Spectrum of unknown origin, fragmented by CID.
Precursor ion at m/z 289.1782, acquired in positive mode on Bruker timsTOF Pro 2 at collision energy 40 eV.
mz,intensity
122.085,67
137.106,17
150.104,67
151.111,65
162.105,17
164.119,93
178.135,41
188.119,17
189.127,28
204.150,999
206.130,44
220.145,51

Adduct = [M+H]+
Formula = C14H20N6O
Groups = alcohol; pyrrolidine; pyrimidine
Smiles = CC(C)c1nccc(N2CCC(O)(Cn3ccnn3)C2)n1
Name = 1-[2-(propan-2-yl)pyrimidin-4-yl]-3-[(1H-1,2,3-triazol-1-yl)methyl]pyrrolidin-3-ol
